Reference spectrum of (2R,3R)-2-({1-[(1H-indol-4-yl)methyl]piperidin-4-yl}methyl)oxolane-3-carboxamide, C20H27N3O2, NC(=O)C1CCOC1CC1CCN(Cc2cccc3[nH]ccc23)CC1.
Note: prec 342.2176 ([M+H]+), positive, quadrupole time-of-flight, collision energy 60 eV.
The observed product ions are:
strong (>30%): 130.0655
medium (5-30%): 77.0392 103.0546
weak (<5%): 128.0499
